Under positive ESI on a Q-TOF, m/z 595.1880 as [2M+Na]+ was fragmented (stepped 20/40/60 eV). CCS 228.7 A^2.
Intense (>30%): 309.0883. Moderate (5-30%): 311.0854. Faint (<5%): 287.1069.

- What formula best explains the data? C12H18N2O4S
- Write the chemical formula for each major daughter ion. 309.0883 C12H18N2NaO4S+
